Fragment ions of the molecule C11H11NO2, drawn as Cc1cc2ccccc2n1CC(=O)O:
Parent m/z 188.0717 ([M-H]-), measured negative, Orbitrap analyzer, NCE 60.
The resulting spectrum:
strong, >30%: 129.0578 [C9H7N-]. medium, 5-30%: 116.0499 [C8H6N-] 142.0655 [C10H8N-] 161.0475. weak, <5%: 130.0656 [C9H8N-].
